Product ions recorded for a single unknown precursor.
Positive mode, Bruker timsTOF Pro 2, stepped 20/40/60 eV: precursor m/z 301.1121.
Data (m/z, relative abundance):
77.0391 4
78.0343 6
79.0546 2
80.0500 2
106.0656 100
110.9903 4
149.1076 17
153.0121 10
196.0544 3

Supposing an [M+H]+ ion, M works out to 301.1121 - 1.0073 = 300.1048 Da.
Accurate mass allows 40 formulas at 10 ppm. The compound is C15H16N4OS (+1.1 ppm, 10 rings plus double bonds).
Identify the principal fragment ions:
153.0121 C6H5N2OS+, loss of C9H12N2
149.1076 C9H13N2+, loss of C6H4N2OS
106.0656 C7H8N+, loss of C8H9N3OS
78.0343 C5H4N+, loss of C10H13N3OS
77.0391 C6H5+, loss of C9H12N4OS
These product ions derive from CC(c1cccnc1)N(C)Cc1nnc(-c2cccs2)o1, molecular formula C15H16N4OS.
